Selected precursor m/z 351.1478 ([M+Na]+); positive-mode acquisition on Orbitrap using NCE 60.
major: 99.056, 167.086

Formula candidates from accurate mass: C19H21FN2O2 (-0.4 ppm), C10H23F2N6O2P (-0.7 ppm), C12H21FN8S (-2.5 ppm), C10H24N4O8 (-2.5 ppm), C14H21F5N2O (+3.6 ppm); 21 CHNOPSFCl formulas within 5 ppm. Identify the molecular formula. C19H21FN2O2. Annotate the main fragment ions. 167.086 C13H11+, 99.056 C4H7N2O+. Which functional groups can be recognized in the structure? amide; benzene ring. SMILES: CC(NC(=O)C(c1ccccc1)c1ccccc1)C(=O)NCCF.
